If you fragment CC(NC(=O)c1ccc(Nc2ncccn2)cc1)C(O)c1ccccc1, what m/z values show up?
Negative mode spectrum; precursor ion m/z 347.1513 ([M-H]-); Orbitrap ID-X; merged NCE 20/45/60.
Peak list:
over 30%:
347.1512 [C20H19N4O2-], 169.0639 [C10H7N3-]
5 to 30%:
269.1040 [C14H13N4O2-], 239.0931 [C13H11N4O-], 223.0984 [C13H11N4-], 196.0873, 172.0510, 170.0717 [C10H8N3-]
up to 5%:
241.1089 [C13H13N4O-], 213.0773 [C11H9N4O-], 209.0381, 197.0587 [C11H7N3O-], 195.0671 [C11H7N4-], 185.0587, 41.9981 [CNO-]
